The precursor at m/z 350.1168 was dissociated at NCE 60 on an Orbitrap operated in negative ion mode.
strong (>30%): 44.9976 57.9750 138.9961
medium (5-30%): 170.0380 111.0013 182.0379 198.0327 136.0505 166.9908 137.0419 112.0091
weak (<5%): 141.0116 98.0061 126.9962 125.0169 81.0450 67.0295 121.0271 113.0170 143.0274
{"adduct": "[M+HCOO]-", "formula": "C15H19N3O2S", "fragments": "182.0379 C7H8N3OS-; 170.0380 C6H8N3OS-; 166.9908 C6H3N2O2S-; 138.9961 C5H3N2OS-; 137.0419 C8H9S-; 136.0505 C6H6N3O-; 112.0091 C4H4N2S-; 111.0013 C4H3N2S-", "rdbe": "8", "smiles": "CNC(=O)Cn1c(CO)cnc1SCc1ccccc1C"}
